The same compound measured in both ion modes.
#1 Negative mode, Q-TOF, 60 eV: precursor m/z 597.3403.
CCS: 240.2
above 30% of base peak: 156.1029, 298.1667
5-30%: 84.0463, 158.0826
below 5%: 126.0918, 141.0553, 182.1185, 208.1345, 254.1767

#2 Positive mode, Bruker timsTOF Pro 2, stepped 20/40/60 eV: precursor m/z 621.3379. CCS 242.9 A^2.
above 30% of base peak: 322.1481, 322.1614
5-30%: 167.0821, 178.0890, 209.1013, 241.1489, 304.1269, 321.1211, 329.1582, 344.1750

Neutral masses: 299.1738 from 597.3403 as [2M-H]-; 299.1743 from 621.3379 as [2M+Na]+.
formula	C15H25NO5
fragments	from the [2M-H]- precursor, 298.1667 C15H24NO5-; 254.1767 C14H24NO3-; 158.0826 C7H12NO3-; 156.1029 C8H14NO2-; 84.0463 C4H6NO-
smiles	CC(C)C1OCCC1C(=O)NC1(CC(=O)O)CCOCC1
